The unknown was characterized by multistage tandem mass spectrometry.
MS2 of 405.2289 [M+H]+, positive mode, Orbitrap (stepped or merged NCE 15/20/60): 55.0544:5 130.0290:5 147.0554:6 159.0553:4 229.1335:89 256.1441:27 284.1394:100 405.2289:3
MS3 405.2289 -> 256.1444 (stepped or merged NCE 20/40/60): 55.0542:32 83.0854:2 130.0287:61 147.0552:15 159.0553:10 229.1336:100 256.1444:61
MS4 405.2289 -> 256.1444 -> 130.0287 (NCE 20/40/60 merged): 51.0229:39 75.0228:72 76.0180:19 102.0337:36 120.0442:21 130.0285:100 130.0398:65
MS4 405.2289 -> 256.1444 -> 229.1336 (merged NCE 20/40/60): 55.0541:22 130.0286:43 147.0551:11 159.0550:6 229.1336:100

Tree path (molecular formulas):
C24H29N4O2+ -(C9H11NO)-> C15H18N3O+ -(C7H14N2)-> C8H4NO+
C24H29N4O2+ -(C9H11NO)-> C15H18N3O+ -(CHN)-> C14H17N2O+
1. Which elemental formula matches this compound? C24H28N4O2
2. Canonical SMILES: Cc1ccc(NC(=O)Cn2nc(N3CCCCCC3)c3ccccc3c2=O)c(C)c1
3. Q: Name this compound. 2-[4-(AZEPAN-1-YL)-1-OXO-1,2-DIHYDROPHTHALAZIN-2-YL]-N-(2,4-DIMETHYLPHENYL)ACETAMIDE
